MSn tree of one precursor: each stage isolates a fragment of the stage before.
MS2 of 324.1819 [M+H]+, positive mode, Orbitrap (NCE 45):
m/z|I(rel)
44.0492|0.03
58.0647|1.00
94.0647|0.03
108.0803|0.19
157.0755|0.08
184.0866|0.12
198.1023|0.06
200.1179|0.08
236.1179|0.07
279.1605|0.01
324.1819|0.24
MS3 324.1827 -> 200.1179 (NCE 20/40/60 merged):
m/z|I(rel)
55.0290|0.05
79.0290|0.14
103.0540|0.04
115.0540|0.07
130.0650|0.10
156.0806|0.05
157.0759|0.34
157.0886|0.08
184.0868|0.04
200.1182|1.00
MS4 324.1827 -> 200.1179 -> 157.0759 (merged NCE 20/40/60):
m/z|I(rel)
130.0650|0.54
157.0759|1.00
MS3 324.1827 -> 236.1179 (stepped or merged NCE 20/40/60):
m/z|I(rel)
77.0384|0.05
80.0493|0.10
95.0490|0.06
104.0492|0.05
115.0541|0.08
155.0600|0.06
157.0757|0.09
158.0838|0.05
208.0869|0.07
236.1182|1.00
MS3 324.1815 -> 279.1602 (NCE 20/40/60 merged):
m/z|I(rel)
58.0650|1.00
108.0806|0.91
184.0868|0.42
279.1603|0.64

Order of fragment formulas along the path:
C18H22N5O+ -(C6H8N2O)-> C12H14N3+ -(C2H5N)-> C10H9N2+
C18H22N5O+ -(C3H8N2O)-> C15H14N3+
C18H22N5O+ -(CH3NO)-> C17H19N4+
FORMULA: C18H21N5O
SMILES: C1C2CN(CC(N)=O)CC2CN1c1ccc(-c2ccccc2)nn1
NAME: 2-[5-(6-phenylpyridazin-3-yl)-octahydropyrrolo[3,4-c]pyrrol-2-yl]acetamide
